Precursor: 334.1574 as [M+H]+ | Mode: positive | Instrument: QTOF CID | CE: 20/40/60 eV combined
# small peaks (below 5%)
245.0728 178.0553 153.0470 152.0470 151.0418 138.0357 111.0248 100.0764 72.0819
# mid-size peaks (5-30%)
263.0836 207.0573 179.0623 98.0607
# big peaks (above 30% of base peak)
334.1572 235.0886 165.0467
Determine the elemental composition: C17H20FN3O3. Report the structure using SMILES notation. O=C(N1CCCC1)C1(O)CCCN(c2nc3cc(F)ccc3o2)C1.
